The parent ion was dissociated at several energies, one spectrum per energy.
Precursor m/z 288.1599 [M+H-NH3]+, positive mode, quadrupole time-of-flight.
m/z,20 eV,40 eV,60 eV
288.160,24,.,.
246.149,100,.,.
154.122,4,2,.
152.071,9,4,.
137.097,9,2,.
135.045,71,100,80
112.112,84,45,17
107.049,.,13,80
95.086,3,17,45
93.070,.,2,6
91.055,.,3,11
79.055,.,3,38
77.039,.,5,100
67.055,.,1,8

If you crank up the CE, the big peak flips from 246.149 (C15H20NO2+) to 77.039 (C6H5+).
- Fragmentation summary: 246.149 C15H20NO2+; 135.045 C8H7O2+; 112.112 C7H14N+; 107.049 C7H7O+; 95.086 C7H11+; 91.055 C7H7+; 79.055 C6H7+; 77.039 C6H5+
- What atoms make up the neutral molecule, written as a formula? C17H24N2O3
- Annotation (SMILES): Cc1ccc(O)c(C(=O)NC(CC(N)=O)C2CCCCC2)c1
